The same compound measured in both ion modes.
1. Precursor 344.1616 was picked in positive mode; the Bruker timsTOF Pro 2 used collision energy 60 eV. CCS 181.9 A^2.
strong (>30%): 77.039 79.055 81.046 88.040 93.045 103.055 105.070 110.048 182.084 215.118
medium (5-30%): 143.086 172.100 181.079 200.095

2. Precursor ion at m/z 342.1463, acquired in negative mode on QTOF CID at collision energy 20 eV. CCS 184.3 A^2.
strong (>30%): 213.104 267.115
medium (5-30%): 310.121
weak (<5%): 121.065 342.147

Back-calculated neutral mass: 343.1543 from 344.1616 as [M+H]+; 343.1536 from 342.1463 as [M-H]-.
Q: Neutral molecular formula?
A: C18H21N3O4
Q: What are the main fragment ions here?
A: from the [M-H]- precursor, 310.121 C17H16N3O3-, 267.115 C16H15N2O2-, 213.104 C13H13N2O-
Q: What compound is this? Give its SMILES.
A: C(CC(=O)Nc1cccnc1Oc1cccc(C)c1C)NC(=O)OC
Q: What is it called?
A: methyl N-(2-{[2-(2,3-dimethylphenoxy)pyridin-3-yl]carbamoyl}ethyl)carbamate
